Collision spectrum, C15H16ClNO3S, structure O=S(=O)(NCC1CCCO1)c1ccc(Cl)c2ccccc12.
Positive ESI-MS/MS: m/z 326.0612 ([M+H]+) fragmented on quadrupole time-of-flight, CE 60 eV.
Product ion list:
# major [> 30 %]
126.047 [C10H6+] 161.016 [C10H6Cl+]
# moderate [5–30 %]
149.016 125.039 [C10H5+]
# minor [≤ 5 %]
189.022 84.081 [C5H10N+]
CCS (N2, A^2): 168.7
